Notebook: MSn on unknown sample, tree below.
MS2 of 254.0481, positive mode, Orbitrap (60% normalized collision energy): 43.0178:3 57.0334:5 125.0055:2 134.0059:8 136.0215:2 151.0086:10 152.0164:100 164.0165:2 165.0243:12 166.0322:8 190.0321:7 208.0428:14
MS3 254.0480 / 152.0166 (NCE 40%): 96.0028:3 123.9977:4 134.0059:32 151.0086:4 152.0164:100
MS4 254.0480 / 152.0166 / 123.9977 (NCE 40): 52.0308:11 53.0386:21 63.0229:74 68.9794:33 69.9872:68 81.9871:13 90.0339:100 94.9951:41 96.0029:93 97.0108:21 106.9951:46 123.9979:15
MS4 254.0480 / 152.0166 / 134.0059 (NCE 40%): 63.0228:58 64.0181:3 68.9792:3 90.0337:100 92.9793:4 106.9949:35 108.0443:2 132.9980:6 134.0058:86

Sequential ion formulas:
C11H12NO4S+, minus C4H6O3 gives C7H6NOS+, minus CH2N gives C6H4OS+
C11H12NO4S+, minus C4H6O3 gives C7H6NOS+, minus H2O gives C7H4NS+
- What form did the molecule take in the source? [M+H]+
- What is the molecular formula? C11H11NO4S
- SMILES: CC(O)(Cn1ccc2sccc2c1=O)C(=O)O
